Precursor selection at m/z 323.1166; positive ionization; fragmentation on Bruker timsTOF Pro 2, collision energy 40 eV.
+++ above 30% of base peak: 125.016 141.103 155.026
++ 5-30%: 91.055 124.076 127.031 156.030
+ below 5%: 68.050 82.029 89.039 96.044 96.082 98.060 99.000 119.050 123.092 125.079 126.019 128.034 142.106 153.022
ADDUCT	[M+H]+
FORMULA	C16H19ClN2O3
SMILES	COc1ccc(Cl)cc1CC(=O)N1CCCC2C(=O)NCC21
